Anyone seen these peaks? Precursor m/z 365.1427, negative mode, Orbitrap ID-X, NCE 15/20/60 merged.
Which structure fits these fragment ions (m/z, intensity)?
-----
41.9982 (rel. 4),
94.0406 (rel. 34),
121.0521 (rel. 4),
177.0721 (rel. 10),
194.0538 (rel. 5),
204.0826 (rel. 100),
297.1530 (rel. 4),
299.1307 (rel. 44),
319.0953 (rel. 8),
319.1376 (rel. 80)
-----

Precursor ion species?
[M+HCOO]-
What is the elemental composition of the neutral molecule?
C16H18F2N4O
What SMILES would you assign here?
c1c(F)ccc(C2(C(=O)NC(C)c3ncn[nH]3)CCCC2)c1F
